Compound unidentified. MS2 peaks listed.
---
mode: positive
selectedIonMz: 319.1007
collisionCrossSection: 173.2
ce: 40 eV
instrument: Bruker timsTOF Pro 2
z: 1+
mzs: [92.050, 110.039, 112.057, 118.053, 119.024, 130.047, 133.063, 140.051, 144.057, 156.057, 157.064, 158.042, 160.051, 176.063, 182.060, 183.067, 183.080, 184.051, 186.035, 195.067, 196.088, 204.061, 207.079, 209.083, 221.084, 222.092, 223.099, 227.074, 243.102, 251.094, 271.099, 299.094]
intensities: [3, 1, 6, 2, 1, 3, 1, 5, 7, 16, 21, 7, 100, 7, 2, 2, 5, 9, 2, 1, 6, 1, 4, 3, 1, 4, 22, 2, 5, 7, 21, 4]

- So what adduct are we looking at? [M+H]+
- Monoisotopic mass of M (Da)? 318.0928
- Annotated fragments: 271.099 C14H12FN4O+; 243.102 C13H12FN4+; 160.051 C8H6N3O+; 158.042 C7H6F2NO+; 140.051 C7H7FNO+
- Determine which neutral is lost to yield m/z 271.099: CHFO
- Formula: C15H12F2N4O2
- Double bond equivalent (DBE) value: 11
- Detected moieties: amide, pyridine, imidazole
- SMILES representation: c1cnc2cccc(NC(=O)c3oc(C4CC4)nc3C(F)F)n12
- Best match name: 2-cyclopropyl-4-(difluoromethyl)-N-{imidazo[1,2-a]pyridin-5-yl}-1,3-oxazole-5-carboxamide
